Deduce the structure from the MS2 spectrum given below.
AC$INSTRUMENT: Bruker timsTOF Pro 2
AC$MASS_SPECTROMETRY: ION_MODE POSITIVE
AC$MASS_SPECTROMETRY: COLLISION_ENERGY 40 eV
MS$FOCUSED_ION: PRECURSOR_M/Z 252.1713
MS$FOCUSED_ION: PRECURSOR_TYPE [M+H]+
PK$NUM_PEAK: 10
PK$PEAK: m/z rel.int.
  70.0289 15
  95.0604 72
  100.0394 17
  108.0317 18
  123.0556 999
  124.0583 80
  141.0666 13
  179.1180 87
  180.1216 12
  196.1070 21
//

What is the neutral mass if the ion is [M+H]+? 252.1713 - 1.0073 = 251.1640 Da.
We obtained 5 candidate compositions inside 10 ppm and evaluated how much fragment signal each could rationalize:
C10H22FN3O3 -2.0 ppm, 1%
C13H21N3O2 +2.6 ppm, 93%
C11H26NO3P -4.0 ppm, 89%
C12H26ClNO2 -4.7 ppm, 81%
C8H22ClN7 +6.0 ppm, 85%
Alternative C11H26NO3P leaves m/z 196.1070 unexplained; C13H21N3O2 annotates it as C9H14N3O2+.
Best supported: C13H21N3O2, mass error +2.6 ppm, RDBE 5.
Reading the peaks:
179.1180 C10H15N2O+, loss of C3H7NO
123.0556 C6H7N2O+, loss of C7H15NO
95.0604 C5H7N2+, loss of C8H15NO2
Output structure CCc1c(C(=O)N2CC(O)C2)cnn1CC(C)C, formula C13H21N3O2.
